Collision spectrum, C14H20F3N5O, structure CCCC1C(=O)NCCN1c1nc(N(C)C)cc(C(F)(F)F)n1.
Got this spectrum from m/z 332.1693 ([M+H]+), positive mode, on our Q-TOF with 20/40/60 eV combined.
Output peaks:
No.|mass|Relative
1|138.0528|3
2|143.0420|2
3|161.0326|4
4|165.0637|8
5|170.0526|4
6|190.0591|4
7|207.0853|3
8|213.0948|5
9|233.1014|100
10|304.1747|31
11|332.1698|19
Ion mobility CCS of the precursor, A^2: 174.3
